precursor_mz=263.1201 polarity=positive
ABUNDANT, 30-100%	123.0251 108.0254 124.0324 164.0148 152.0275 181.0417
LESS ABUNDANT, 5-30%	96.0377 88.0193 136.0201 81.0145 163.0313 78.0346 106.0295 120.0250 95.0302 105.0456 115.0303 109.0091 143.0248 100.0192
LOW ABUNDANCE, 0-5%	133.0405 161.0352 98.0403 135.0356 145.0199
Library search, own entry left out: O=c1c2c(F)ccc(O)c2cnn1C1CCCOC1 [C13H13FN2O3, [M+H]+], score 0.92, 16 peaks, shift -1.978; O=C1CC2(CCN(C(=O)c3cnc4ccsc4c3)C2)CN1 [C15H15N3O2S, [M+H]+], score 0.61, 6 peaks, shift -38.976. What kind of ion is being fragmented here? [M+H]+. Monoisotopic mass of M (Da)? 262.1118. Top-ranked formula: C14H15FN2O2. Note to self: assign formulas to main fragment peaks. 181.0417 C8H6FN2O2+, 164.0148 C8H3FNO2+, 163.0313 C8H4FN2O+. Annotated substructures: phenol, benzene ring, aryl fluoride. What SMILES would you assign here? O=c1c2c(F)ccc(O)c2cnn1C1CCCCC1. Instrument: Bruker timsTOF Pro 2. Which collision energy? 60 eV. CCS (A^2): 155.9.
